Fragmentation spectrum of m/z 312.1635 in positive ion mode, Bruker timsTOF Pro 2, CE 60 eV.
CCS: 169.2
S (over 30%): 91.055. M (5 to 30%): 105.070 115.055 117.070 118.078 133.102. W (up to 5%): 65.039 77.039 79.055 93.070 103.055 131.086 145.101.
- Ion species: [M+H]+
- Formulas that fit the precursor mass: C13H26FNO4S (-1.4 ppm), C16H25NO3S (+2.3 ppm), C17H18FN5 (+5.1 ppm); 23 CHNOPSFCl formulas within 10 ppm
- Which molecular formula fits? C16H25NO3S
- Formula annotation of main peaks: 133.102 C10H13+; 118.078 C9H10+; 117.070 C9H9+; 115.055 C9H7+; 105.070 C8H9+; 103.055 C8H7+; 91.055 C7H7+; 79.055 C6H7+
- What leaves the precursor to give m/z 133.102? C6H13NO3S
- Which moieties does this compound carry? amide; sulfone; benzene ring
- Proposed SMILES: CCS(=O)(=O)CC(=O)NCCCc1ccc(C(C)C)cc1
- Name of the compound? 2-(ethanesulfonyl)-N-{3-[4-(propan-2-yl)phenyl]propyl}acetamide
